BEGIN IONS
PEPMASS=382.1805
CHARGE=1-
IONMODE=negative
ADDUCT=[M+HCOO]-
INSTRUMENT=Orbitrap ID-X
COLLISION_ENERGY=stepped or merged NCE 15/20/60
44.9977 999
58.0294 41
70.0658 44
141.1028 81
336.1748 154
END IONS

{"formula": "C17H27N3O2S", "groups": "amide; urea; thiophene", "smiles": "CC(=O)N1CCCN(C(=O)NC(CC(C)C)c2cccs2)CC1"}
